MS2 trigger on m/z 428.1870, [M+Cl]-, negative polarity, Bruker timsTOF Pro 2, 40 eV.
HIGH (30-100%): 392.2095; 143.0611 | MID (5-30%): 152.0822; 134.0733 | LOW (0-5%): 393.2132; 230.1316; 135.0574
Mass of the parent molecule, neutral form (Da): 393.2165. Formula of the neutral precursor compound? C22H27N5O2. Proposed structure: Cc1cc(CCC(=O)NC2CC(Cn3ccnc3-c3ccccc3)CC2O)[nH]n1.
